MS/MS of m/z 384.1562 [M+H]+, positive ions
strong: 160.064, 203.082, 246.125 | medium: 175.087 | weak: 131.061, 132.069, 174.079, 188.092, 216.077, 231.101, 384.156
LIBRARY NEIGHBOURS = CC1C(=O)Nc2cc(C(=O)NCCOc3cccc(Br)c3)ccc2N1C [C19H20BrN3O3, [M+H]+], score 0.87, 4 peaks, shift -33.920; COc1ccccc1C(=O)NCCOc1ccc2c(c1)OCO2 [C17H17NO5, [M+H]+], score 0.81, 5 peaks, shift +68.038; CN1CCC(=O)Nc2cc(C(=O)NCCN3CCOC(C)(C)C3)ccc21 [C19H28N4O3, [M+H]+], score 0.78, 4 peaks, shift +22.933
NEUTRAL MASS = 383.1481
CANDIDATE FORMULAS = C16H17F4N7 (+2.0 ppm), C23H20F3NO (-2.0 ppm), C20H21N3O5 (+2.1 ppm), C19H24F2NO3P (+7.1 ppm); 98 CHNOPSFCl formulas within 10 ppm
FORMULA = C20H21N3O5
SMILES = CC1C(=O)Nc2cc(C(=O)NCCOc3ccc4c(c3)OCO4)ccc2N1C
INSTRUMENT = Bruker timsTOF Pro 2
COLLISION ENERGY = stepped 20/40/60 eV
CCS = 199.9
